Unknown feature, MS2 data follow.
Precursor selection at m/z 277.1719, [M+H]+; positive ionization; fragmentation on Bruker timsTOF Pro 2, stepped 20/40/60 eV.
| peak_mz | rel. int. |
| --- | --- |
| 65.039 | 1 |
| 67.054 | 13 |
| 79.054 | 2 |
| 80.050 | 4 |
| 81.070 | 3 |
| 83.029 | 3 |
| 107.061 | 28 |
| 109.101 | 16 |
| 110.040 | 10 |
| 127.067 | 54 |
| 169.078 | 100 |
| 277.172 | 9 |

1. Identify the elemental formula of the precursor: C16H22FN2O+
2. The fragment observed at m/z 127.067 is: C6H8FN2+
3. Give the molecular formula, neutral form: C16H21FN2O
4. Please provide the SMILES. N(c1ccc(F)c(NC(C)=O)c1)C1CCC2CCCC21
